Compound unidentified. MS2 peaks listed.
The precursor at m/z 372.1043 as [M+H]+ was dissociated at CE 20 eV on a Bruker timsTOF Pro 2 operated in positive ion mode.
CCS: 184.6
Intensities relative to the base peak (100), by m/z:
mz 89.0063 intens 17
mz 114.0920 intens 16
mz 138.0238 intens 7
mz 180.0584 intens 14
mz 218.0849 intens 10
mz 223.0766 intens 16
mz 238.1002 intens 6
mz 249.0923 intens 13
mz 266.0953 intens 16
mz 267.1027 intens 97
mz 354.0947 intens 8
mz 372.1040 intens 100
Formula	C17H22ClNO4S
Smiles	CC(C)(C(=O)N1CCOC(c2cccc(Cl)c2)C1)S(=O)(=O)C1CC1
